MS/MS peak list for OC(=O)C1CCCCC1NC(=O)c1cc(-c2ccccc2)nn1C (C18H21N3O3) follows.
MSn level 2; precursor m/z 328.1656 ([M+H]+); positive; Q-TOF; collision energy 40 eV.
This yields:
> 30 %: 228.0774 [C12H10N3O2+], 185.0715 [C11H9N2O+], 159.0922 [C10H11N2+]. 5–30 %: 328.1661 [C18H22N3O3+], 202.0979 [C11H12N3O+], 157.0768 [C10H9N2+], 132.0813, 118.0652 [C8H8N+], 116.0499 [C8H6N+], 109.0655 [C7H9O+], 81.0708 [C6H9+]. ≤ 5 %: 310.1559 [C18H20N3O2+], 282.1606 [C17H20N3O+], 203.0820, 184.0881 [C11H10N3+], 170.0720 [C10H8N3+], 117.0571 [C8H7N+], 91.0547 [C7H7+], 79.0548 [C6H7+], 69.9932.
Collision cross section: 184.9
